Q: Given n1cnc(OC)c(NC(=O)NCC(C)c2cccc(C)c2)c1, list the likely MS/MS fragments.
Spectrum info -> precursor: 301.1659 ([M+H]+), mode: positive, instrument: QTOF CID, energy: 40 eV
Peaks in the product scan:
# abundant
126.0668; 152.0463
# less abundant
99.0560; 105.0708; 111.0196
# low abundance
85.0403; 98.0720
Ion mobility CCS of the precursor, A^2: 175.0
